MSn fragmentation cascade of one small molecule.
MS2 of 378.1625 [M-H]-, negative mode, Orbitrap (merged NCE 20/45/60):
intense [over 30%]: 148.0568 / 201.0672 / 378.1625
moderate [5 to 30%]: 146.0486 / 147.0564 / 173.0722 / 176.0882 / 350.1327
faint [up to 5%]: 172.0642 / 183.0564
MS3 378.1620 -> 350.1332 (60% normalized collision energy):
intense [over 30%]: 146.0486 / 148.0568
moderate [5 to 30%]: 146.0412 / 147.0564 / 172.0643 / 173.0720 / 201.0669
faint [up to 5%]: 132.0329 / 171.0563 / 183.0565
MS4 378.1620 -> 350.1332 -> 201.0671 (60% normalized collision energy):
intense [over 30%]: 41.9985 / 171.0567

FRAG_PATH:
C22H21FN3O2- -(C2H4)-> C20H17FN3O2- -(C9H8FN)-> C11H9N2O2-
Neutral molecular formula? C22H22FN3O2. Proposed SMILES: O=C(CCCc1ccc2[nH]c(=O)[nH]c2c1)N1CC2(CCC2)c2c(F)cccc21.
